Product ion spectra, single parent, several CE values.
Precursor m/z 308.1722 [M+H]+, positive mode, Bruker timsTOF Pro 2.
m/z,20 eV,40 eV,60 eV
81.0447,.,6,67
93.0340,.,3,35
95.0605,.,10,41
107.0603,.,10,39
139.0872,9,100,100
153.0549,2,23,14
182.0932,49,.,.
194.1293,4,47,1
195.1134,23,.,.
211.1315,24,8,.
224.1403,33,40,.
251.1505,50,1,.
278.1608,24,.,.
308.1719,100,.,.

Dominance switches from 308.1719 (C14H22N5O3+) to 139.0872 (C7H11N2O+) across the collision energy range.
fragments	278.1608 C13H20N5O2+, 224.1403 C11H18N3O2+, 195.1134 C10H15N2O2+, 194.1293 C10H16N3O+, 182.0932 C8H12N3O2+, 139.0872 C7H11N2O+, 107.0603 C6H7N2+, 95.0605 C5H7N2+
formula	C14H21N5O3
smiles	c1(C2OCCC2NCc2nonc2C)cnn(CCOC)c1
name	(2R,3S)-2-[1-(2-methoxyethyl)-1H-pyrazol-4-yl]-N-[(4-methyl-1,2,5-oxadiazol-3-yl)methyl]oxolan-3-amine
